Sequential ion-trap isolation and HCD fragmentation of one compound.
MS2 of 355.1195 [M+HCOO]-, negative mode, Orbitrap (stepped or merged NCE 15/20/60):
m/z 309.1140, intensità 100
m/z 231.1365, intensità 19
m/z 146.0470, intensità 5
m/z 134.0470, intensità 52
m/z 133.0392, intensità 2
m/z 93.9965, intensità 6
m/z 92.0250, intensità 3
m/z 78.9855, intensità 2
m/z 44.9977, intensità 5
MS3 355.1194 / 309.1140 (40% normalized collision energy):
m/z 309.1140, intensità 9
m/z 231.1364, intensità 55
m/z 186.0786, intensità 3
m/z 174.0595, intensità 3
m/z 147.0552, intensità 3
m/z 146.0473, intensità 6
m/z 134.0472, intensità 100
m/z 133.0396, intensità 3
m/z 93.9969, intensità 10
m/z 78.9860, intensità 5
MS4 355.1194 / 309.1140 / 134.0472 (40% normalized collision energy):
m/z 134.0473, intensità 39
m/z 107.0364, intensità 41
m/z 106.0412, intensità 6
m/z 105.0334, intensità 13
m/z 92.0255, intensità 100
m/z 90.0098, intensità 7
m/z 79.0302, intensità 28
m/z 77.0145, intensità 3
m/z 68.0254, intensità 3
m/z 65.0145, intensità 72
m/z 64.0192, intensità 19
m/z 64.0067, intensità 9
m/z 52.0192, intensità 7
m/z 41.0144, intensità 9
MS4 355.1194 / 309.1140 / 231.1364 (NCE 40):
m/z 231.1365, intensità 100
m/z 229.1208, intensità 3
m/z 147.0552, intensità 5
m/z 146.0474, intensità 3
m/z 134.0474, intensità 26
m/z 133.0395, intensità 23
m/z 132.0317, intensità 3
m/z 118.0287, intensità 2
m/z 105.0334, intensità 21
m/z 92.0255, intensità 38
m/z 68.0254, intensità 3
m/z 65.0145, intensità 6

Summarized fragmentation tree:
C13H19N6O4S-, minus CH2O2 gives C12H17N6O2S-, minus C7H13NO2S gives C5H4N5-
C13H19N6O4S-, minus CH2O2 gives C12H17N6O2S-, minus CH2O2S gives C11H15N6-
formula	C12H18N6O2S
smiles	CS(=O)(=O)N1CCC(CNc2ncnc3[nH]ncc23)CC1
